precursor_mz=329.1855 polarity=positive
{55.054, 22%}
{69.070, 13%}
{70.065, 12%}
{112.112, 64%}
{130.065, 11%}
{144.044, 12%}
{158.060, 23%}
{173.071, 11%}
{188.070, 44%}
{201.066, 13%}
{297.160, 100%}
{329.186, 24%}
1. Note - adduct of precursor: [M+H]+
2. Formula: C19H24N2O3
3. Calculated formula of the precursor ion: C19H25N2O3+
4. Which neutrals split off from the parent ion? CH4O (methanol) to 297.160
5. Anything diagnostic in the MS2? 130.065 = indolylmethyl (quinolinium)
6. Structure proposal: COC(=O)c1cn(CC(=O)N2C(C)CCCC2C)c2ccccc12
7. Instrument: Orbitrap ID-X, MSn scans merged into one pseudo-MS2
8. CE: stepped or merged NCE 15/20/30/40/60
